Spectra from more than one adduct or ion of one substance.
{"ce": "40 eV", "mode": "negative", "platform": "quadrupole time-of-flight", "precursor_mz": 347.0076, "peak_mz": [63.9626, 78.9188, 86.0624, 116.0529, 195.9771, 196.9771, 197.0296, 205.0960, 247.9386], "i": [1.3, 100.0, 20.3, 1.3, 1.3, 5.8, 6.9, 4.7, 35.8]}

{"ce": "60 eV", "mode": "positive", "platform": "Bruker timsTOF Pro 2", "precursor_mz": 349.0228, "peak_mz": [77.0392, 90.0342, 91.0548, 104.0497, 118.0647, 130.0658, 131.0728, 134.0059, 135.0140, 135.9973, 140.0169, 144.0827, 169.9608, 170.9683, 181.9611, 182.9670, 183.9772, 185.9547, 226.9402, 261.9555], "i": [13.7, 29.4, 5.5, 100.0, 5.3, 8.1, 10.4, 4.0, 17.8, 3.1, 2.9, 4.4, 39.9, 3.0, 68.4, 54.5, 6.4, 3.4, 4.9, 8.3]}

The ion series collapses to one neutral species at 348.0149 from 347.0076 as [M-H]-; 348.0155 from 349.0228 as [M+H]+.
formula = C12H17BrN2O3S
fragments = from the [M+H]+ precursor, 261.9555 C8H9BrNO2S+; 181.9611 C7H5BrN+; 169.9608 C6H5BrN+; 135.0140 C7H5NS+; 77.0392 C6H5+
smiles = CC(C)(CNc1c(Br)cccc1S(C)(=O)=O)C(N)=O
